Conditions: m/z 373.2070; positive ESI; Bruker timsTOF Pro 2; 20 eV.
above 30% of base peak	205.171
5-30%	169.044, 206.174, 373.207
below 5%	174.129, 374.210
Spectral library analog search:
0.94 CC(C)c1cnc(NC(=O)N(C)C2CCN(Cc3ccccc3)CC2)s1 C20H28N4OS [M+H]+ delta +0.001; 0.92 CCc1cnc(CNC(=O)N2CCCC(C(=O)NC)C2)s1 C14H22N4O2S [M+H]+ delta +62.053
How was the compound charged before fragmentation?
[M+H]+
Empirical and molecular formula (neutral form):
C20H28N4OS
Parent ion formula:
C20H29N4OS+
Annotation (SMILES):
CC(C)c1cnc(NC(=O)N(C)CC2CCN(Cc3ccccc3)C2)s1
Structure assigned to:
1-[(1-benzylpyrrolidin-3-yl)methyl]-1-methyl-3-[5-(propan-2-yl)-1,3-thiazol-2-yl]urea
